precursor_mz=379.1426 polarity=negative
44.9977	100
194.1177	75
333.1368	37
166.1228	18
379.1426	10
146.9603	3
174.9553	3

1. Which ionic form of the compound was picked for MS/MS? [M+HCOO]-
2. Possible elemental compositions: C17H23N2O3P (-0.7 ppm), C18H23ClN2O2 (-1.2 ppm), C15H26O6S (-1.8 ppm), C11H23ClN8S (-3.3 ppm); 27 CHNOPSFCl formulas within 5 ppm
3. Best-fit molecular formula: C18H23ClN2O2
4. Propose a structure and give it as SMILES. CC1CCC(NC(=O)C2CC(=O)N(c3ccc(Cl)cc3)C2)CC1
5. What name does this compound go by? 1-(4-chlorophenyl)-N-(4-methylcyclohexyl)-5-oxopyrrolidine-3-carboxamide
6. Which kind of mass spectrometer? Orbitrap ID-X
7. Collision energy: NCE 15/20/60 merged
